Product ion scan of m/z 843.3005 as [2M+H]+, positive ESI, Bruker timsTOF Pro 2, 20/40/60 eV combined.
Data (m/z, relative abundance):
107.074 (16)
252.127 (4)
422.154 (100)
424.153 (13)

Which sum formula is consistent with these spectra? C23H23N3O3S. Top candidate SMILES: n1ccc(C2(CNC(=O)c3ccc(S(=O)(=O)N(C)c4ccccc4)cc3)CC2)cc1.
